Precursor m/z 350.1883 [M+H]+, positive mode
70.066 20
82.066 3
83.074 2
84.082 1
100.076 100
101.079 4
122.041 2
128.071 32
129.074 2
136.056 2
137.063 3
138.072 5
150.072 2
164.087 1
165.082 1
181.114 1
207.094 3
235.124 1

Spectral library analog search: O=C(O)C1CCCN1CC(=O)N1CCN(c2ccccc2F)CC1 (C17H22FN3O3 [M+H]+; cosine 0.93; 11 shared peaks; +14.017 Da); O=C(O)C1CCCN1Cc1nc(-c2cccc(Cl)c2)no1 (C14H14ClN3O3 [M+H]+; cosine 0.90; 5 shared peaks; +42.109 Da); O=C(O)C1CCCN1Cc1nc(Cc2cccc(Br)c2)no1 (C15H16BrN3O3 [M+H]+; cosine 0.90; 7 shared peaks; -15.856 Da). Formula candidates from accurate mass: C13H27F4N3OS (-0.2 ppm), C18H24FN3O3 (+2.4 ppm), C13H25ClFN7O (+4.9 ppm); 39 CHNOPSFCl formulas within 10 ppm. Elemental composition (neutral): C18H24FN3O3. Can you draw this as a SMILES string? O=C(O)C1CCCN1CCC(=O)N1CCN(c2ccc(F)cc2)CC1. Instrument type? Bruker timsTOF Pro 2. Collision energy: 60 eV. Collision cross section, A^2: 182.8.
